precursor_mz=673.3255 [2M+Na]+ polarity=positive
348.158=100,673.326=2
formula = C20H23NO3
instrument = Bruker timsTOF Pro 2
collision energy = 20/40/60 eV combined
ccs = 260.5
